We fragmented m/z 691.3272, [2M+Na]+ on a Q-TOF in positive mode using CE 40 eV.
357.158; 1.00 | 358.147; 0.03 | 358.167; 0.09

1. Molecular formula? C18H23FN2O3
2. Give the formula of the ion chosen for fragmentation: C36H46F2N4NaO6+
